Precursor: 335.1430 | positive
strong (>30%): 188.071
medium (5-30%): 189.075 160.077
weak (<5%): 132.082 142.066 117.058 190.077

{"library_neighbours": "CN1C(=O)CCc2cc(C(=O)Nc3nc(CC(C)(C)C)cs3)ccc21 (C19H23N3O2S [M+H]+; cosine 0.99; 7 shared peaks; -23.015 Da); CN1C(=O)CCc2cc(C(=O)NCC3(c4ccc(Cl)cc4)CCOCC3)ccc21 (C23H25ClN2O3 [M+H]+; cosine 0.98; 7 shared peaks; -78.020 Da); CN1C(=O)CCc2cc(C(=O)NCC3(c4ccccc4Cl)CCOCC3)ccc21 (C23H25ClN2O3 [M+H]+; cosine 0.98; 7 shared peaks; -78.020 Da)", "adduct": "[M+H]+", "candidate_formulas": "C17H22N2O3S (+1.8 ppm), C13H26F3O2PS (+4.2 ppm), C19H23ClO3 (+6.4 ppm); 63 CHNOPSFCl formulas within 10 ppm", "formula": "C17H22N2O3S", "precursor_ion": "C17H23N2O3S+", "fragments": "188.071 C11H10NO2+, 160.077 C10H10NO+, 132.082 C9H10N+", "smiles": "CC1CN(C(=O)c2ccc3c(c2)CCC(=O)N3C)CCS(=O)C1", "instrument": "Bruker timsTOF Pro 2", "collision_energy": "40 eV", "ccs": "179.0"}
